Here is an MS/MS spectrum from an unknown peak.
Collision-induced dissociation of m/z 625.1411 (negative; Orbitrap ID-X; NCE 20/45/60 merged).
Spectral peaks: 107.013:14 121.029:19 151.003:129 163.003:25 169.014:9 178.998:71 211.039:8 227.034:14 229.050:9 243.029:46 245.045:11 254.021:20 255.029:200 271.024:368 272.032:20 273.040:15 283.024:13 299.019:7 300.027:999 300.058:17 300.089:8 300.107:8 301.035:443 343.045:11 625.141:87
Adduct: [M-H]-
Formula: C27H30O17
Name: Quercetin 3-gentiobioside
Smiles: OC1C(COC2OC(CO)C(O)C(O)C2O)OC(Oc2c(-c3ccc(O)c(O)c3)oc3cc(O)cc(O)c3c2=O)C(O)C1O
